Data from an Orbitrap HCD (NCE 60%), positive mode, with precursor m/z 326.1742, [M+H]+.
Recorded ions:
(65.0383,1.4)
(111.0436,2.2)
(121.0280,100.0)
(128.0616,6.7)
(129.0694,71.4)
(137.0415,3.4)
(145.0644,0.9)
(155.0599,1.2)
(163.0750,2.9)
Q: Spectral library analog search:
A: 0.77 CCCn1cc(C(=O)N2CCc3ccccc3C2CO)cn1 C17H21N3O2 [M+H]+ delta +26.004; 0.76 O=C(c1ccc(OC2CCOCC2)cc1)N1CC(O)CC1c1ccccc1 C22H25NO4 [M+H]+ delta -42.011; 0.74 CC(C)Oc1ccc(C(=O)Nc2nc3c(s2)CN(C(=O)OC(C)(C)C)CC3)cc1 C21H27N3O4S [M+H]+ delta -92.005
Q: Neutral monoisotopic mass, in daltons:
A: 325.1678
Q: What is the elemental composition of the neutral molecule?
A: C20H23NO3
Q: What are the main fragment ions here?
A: 129.0694 C10H9+; 128.0616 C10H8+; 121.0280 C7H5O2+
Q: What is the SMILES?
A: c1ccc2c(c1)CC(O)(CNC(=O)c1ccc(OC(C)C)cc1)C2
